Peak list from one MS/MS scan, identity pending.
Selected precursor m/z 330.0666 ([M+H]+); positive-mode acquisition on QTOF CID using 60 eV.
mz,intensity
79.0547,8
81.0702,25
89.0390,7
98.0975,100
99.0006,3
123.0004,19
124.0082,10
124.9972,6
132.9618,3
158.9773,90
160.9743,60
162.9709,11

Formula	C15H17Cl2NO3
Smiles	O=C(Cc1c(Cl)cccc1Cl)NC1(C(=O)O)CCCCC1
